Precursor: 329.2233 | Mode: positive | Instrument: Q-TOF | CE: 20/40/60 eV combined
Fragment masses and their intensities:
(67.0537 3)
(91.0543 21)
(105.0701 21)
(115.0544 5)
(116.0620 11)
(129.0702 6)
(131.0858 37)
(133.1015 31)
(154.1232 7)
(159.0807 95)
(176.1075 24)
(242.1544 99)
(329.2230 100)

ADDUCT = [M+H]+
FORMULA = C20H28N2O2
NAME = N-[(1R,2S)-2-(3-hydroxypyrrolidin-1-yl)cyclopentyl]-7-methyl-2,3-dihydro-1H-indene-4-carboxamide
SMILES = N(C(=O)c1ccc(C)c2c1CCC2)C1CCCC1N1CCC(O)C1
